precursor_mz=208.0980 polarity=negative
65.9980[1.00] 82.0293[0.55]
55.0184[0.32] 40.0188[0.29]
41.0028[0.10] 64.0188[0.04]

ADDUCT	[M-H]-
NEUTRAL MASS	209.1052
FORMULA	C11H15NO3
FRAGMENTS	82.0293 C4H4NO-, 65.9980 C3NO-, 64.0188 C4H2N-
GROUPS	carboxylic acid
SMILES	Cc1onc(C2CCCCC2)c1C(=O)O
INSTRUMENT	Orbitrap ID-X
COLLISION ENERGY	NCE 60%
